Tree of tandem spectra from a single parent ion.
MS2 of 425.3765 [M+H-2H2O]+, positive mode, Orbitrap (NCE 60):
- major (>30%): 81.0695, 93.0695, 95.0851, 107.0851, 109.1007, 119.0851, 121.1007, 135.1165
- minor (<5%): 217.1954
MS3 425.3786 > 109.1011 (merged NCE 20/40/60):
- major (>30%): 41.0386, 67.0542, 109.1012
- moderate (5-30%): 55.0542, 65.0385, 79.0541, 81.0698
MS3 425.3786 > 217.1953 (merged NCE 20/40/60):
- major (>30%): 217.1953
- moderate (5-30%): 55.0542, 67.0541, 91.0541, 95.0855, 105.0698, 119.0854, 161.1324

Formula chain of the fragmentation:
C30H49O+ -(C22H36O)-> C8H13+
C30H49O+ -(C14H24O)-> C16H25+
{"formula": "C30H52O3", "np_class": "Terpenoids; Triterpenoids; Dammarane and Protostane triterpenoids", "smiles": "C12CCC3(C)C(CC(O)C4C(C(C)(O)CCC=C(C)C)CCC43C)C1(C)CCC(O)C2(C)C", "name": "Protopanaxadiol"}
